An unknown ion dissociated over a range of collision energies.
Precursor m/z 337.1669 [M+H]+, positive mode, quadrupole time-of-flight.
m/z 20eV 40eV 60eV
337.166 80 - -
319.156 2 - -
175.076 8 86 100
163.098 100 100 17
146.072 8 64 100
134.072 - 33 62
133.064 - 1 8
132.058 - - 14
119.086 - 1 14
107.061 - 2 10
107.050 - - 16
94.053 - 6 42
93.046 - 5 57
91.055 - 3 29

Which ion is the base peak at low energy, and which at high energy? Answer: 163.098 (C8H11N4+) and 175.076 (C11H11O2+), respectively.
formula	C19H20N4O2
smiles	O=C(NCCc1nnc2ccccn12)c1cc2c(cc1O)CCCC2
